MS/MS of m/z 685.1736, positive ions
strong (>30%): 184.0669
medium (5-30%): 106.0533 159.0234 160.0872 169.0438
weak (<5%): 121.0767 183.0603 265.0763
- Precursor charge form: [2M+H]+
- MONOISOTOPIC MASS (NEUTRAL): 342.0820
- Formula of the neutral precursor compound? C13H18N4O3S2
- Formula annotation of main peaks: 169.0438 C7H9N2OS+
- In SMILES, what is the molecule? Cc1nc(S(=O)(=O)Nc2ccc(N=S(C)(C)=O)cc2)cn1C
- Instrument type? Bruker timsTOF Pro 2
- CE: 60 eV
- CCS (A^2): 247.6
